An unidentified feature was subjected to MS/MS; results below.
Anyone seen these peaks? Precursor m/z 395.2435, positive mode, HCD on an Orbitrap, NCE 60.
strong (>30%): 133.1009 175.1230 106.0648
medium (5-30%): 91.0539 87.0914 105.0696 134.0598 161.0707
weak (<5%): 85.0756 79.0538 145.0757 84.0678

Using [M+H]+, the arithmetic 395.2435 - 1.0073 gives 394.2362 Da for M.
formula_candidates=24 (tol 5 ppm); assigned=C23H30N4O2; error=-1.7 ppm; rdbe=11
Consistent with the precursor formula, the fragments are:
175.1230 C11H15N2+, loss of C12H16N2O2
161.0707 C9H9N2O+, loss of C14H22N2O
134.0598 C8H8NO+, loss of C15H23N3O
133.1009 C10H13+, loss of C13H18N4O2
106.0648 C7H8N+, loss of C16H23N3O2
105.0696 C8H9+, loss of C15H22N4O2
91.0539 C7H7+, loss of C16H24N4O2; benzyl/tropylium
87.0914 C4H11N2+, loss of C19H20N2O2
85.0756 C4H9N2+, loss of C19H22N2O2
Interpreted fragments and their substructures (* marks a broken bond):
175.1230 *C(c1ccccc1)N1CCN(*)CC1
134.0598 *C(C(N)=O)c1ccccc1
133.1009 *Cc1c(C)cc(C)cc1C
91.0539 *C(*)c1ccccc1
Structure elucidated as Cc1cc(C)c(CNC(=O)N2CCN(C(C(N)=O)c3ccccc3)CC2)c(C)c1; its formula is C23H30N4O2.
